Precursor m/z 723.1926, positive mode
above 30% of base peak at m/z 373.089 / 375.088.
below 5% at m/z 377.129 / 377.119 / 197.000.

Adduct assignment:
[2M+Na]+
What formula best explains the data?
C15H18ClF3N2O2
Instrument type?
Bruker timsTOF Pro 2
Energy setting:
20/40/60 eV combined
Collision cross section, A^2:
247.0
